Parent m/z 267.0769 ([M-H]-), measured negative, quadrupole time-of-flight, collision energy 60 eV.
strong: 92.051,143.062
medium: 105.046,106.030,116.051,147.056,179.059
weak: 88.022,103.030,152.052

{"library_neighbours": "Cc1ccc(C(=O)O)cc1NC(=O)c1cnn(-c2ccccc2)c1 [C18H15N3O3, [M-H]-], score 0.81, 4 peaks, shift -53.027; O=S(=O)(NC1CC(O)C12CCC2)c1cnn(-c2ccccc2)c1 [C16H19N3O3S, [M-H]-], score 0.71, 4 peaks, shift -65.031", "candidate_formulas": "C12H16ClF3O (0.0 ppm), C7H16N4O5S (+0.1 ppm), C15H12N2O3 (-2.3 ppm), C8H18ClN4O2P (-5.3 ppm), C13H11F3N2O (+6.8 ppm); 29 CHNOPSFCl formulas within 10 ppm", "formula": "C15H12N2O3", "groups": "carboxylic acid; benzene ring; furan; pyrazole", "smiles": "Cc1ccc(-c2nn(-c3ccccc3)cc2C(=O)O)o1"}
